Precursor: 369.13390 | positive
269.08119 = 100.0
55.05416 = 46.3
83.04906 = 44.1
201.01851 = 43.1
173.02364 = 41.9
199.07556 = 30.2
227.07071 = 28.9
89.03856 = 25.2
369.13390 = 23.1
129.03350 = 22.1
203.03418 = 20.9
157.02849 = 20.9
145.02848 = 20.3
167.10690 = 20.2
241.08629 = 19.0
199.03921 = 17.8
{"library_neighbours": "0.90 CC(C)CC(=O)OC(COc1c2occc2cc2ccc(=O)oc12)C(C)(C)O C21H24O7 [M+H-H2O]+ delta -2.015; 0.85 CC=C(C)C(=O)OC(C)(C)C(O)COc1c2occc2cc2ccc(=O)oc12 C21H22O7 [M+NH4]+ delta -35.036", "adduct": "[M+H-H2O]+", "neutral_mass": "386.1366", "formula": "C21H22O7", "groups": "ester, alcohol, benzene ring, furan", "smiles": "c12occc1cc1ccc(=O)oc1c2OCC(OC(=O)C(C)=CC)C(C)(C)O", "name": "Tomasin", "instrument": "Orbitrap ID-X, MSn scans merged into one pseudo-MS2", "collision_energy": "merged NCE 15/20/40/60"}
